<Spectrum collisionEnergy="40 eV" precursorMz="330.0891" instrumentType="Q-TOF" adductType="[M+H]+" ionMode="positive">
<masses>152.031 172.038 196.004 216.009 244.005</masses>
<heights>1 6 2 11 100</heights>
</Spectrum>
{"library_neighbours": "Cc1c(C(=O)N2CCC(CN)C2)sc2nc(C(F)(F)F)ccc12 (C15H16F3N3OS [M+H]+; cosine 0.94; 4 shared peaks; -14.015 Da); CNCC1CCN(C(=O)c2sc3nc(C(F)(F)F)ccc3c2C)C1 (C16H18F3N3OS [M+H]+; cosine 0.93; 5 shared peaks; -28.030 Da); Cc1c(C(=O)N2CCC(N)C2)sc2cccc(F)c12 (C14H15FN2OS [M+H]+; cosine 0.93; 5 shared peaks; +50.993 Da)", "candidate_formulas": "C11H15F4N3O2S (-0.9 ppm), C14H14F3N3OS (+2.6 ppm), C12H16F4NO3P (+4.3 ppm), C11H15N5O5S (+7.4 ppm); 73 CHNOPSFCl formulas within 10 ppm", "formula": "C14H14F3N3OS", "smiles": "Cc1c(C(=O)N2CCC(N)C2)sc2nc(C(F)(F)F)ccc12"}
